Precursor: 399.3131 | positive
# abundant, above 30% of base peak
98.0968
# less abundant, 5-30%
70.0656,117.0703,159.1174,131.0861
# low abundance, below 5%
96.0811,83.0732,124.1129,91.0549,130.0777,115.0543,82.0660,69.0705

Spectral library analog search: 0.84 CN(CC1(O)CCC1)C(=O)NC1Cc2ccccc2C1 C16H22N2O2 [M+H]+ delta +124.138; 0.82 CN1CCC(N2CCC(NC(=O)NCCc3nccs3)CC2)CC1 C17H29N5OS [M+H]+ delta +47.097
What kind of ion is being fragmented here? [M+H]+
Mass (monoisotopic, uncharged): 398.3046
What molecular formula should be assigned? C24H38N4O
Which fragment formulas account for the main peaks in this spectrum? 159.1174 C12H15+; 131.0861 C10H11+; 117.0703 C9H9+; 98.0968 C6H12N+; 96.0811 C6H10N+; 70.0656 C4H8N+
Does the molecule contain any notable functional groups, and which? tertiary amine; urea; benzene ring; piperidine
Predicted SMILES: CC(NC(=O)NC1CCN(C2CCN(C)CC2)CC1)c1ccc2c(c1)CCCC2
Instrument: Bruker timsTOF Pro 2
Energy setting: 60 eV
Collision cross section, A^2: 206.8
